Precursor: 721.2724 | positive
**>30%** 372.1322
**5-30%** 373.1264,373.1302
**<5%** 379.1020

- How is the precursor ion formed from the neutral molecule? [2M+Na]+
- Mass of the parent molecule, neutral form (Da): 349.1426
- Formula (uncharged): C20H19N3O3
- Proposed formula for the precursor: C40H38N6NaO6+
- Which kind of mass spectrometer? Bruker timsTOF Pro 2
- Energy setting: 40 eV
